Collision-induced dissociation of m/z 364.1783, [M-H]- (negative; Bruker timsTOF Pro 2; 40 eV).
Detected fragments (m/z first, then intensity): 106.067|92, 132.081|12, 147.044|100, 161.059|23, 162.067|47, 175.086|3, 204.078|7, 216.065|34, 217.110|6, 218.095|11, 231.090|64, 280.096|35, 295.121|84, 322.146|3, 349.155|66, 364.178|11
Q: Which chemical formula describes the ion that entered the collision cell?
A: C20H22N5O2-
Q: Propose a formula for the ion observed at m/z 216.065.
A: C10H8N4O2-
Q: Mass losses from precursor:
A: CH3 (a methyl radical) to 349.155
Q: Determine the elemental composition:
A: C20H23N5O2
Q: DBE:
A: 12
Q: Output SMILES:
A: n1(C)[nH]c(=O)c2c(C(=O)N3CCN(c4cccc(C)c4)CC3)cc(C)nc21
Q: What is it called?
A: 1,6-dimethyl-4-[4-(3-methylphenyl)piperazine-1-carbonyl]-1H,2H,3H-pyrazolo[3,4-b]pyridin-3-one
